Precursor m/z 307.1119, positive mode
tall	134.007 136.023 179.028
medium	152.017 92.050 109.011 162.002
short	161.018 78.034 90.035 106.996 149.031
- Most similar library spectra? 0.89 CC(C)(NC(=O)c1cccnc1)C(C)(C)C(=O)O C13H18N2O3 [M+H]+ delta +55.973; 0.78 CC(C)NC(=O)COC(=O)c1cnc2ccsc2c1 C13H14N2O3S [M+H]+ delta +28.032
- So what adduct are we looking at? [M+H]+
- Give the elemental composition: C15H18N2O3S
- Formula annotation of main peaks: 179.028 C8H7N2OS+, 136.023 C7H6NS+, 134.007 C7H4NS+
- Structural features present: carboxylic acid; amide; pyridine; thiophene
- Can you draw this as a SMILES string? CC(C)C(C)(CC(=O)O)NC(=O)c1cnc2ccsc2c1
- Identify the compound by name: 3,4-dimethyl-3-({thieno[3,2-b]pyridin-6-yl}formamido)pentanoic acid
- Instrument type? Bruker timsTOF Pro 2
- CE: 60 eV
- CCS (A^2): 173.8
